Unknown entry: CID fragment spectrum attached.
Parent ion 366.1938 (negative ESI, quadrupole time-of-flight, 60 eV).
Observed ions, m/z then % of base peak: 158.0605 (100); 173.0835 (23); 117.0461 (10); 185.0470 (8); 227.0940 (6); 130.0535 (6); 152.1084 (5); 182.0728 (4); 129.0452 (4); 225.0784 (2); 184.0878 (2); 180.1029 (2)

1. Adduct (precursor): [M-H]-
2. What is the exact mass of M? 367.2008
3. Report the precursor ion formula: C20H24N5O2-
4. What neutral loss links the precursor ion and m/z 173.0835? C11H15NO2
5. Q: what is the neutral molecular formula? C20H25N5O2
6. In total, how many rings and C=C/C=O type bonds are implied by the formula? 11
7. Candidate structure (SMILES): Cn1cnnc1-c1ccc(NC(=O)C2CC(=O)N(C3CCCCC3)C2)cc1
